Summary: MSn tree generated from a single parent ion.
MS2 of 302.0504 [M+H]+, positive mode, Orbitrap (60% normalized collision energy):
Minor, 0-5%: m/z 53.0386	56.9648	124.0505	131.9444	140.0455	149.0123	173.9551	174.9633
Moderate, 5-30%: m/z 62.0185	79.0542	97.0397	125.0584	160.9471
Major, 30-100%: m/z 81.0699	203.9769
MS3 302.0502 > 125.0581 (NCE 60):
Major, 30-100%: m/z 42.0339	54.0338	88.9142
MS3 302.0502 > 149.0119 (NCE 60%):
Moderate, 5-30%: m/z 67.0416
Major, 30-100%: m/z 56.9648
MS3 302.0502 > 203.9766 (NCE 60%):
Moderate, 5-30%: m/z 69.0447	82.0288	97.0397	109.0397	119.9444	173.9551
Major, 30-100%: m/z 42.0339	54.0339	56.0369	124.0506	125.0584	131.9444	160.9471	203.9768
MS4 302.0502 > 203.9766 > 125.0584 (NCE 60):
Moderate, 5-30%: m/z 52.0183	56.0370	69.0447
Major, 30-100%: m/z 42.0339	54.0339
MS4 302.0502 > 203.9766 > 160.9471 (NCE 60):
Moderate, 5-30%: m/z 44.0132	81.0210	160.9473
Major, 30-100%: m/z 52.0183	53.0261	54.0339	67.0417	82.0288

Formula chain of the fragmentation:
C11H17BrN3O2+ -(C6H10BrO)-> C5H7N3O+
C11H17BrN3O2+ -(C6H10O)-> C5H7BrN3O+ -(Br)-> C5H7N3O+
C11H17BrN3O2+ -(C6H10O)-> C5H7BrN3O+ -(CH3N2)-> C4H4BrNO+
FORMULA	C11H16BrN3O2
SMILES	Cn1ncc(NC2CCC(O)CC2)c(Br)c1=O
